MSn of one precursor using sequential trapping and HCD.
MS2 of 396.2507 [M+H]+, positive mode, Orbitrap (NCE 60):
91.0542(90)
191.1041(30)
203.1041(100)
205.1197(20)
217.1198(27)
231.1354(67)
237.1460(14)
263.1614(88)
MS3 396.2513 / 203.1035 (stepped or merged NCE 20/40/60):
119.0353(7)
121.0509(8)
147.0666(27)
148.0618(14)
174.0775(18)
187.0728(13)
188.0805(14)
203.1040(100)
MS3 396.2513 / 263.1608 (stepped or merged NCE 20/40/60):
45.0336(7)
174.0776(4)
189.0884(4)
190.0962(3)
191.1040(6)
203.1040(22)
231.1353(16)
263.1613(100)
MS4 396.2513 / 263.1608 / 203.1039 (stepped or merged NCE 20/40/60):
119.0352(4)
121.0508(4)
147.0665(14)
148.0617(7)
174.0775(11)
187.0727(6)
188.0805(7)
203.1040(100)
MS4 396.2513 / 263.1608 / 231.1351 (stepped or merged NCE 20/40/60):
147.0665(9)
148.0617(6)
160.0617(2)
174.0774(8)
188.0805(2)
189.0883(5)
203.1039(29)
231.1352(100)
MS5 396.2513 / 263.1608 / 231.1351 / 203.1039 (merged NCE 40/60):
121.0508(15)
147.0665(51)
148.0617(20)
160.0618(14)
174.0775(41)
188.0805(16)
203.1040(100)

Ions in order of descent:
C21H30N7O+, minus C12H19NO gives C9H11N6+
C21H30N7O+, minus C9H11N gives C12H19N6O+, minus C3H8O gives C9H11N6+
C21H30N7O+, minus C9H11N gives C12H19N6O+, minus CH4O gives C11H15N6+, minus C2H4 gives C9H11N6+
Provide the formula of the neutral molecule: C21H29N7O. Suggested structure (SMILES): COCCCNc1nc(N2CCN(Cc3ccccc3)CC2)nc2c1cnn2C.
